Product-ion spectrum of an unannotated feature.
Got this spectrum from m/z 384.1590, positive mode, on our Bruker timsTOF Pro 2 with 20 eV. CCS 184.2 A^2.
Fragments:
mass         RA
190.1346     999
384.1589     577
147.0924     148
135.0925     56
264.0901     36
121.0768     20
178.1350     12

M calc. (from [M+H]+): 384.1590 - 1.0073 = 383.1517 Da
Candidates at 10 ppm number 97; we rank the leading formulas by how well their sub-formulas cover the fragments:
C15H19F2N7O3 -0.1 ppm, 100%
C13H21F4N7S +0.5 ppm, 100%
C17H25N3O5S +0.6 ppm, 100%
C20H22ClN5O +1.1 ppm, 100%
C19H22N5O2P +1.6 ppm, 100%
Explained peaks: C20H22ClN5O ties C15H19F2N7O3. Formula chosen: C20H22ClN5O (+1.1 ppm, RDBE 12).
Diagnostic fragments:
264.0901 C13H15ClN3O+, loss of C7H8N2
190.1346 C11H16N3+, loss of C9H7ClN2O
147.0924 C9H11N2+, loss of C11H12ClN3O
135.0925 C8H11N2+, loss of C12H12ClN3O
Substructure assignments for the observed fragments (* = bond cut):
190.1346 *CN1CCCN(c2ccccn2)CC1
Solution: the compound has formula C20H22ClN5O and SMILES Clc1ccc(-c2noc(CCN3CCCN(c4ccccn4)CC3)n2)cc1.
